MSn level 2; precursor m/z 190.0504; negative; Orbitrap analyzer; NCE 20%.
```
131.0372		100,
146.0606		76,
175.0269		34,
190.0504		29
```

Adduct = [M-H]-
Formula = C10H9NO3
Class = Indoles and derivatives
Smiles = COc1ccc2[nH]cc(C(=O)O)c2c1
